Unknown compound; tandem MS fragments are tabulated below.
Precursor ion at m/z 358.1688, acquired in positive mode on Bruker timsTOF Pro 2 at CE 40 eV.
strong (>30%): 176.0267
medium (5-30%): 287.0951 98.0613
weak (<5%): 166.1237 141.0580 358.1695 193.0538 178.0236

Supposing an [M+H]+ ion, M works out to 358.1688 - 1.0073 = 357.1615 Da.
Of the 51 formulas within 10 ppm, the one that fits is C20H24ClN3O (+2.1 ppm, RDBE 10).
Observed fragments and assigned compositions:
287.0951 C16H16ClN2O+, loss of pyrrolidine (C4H9N)
176.0267 C10H7ClN+, loss of C10H18N2O
166.1237 C10H16NO+, loss of C10H9ClN2
98.0613 C5H8NO+, loss of C15H17ClN2
Verdict: O=C(C1CCC(NCc2cc(Cl)cc3cccnc23)C1)N1CCCC1 (formula C20H24ClN3O).
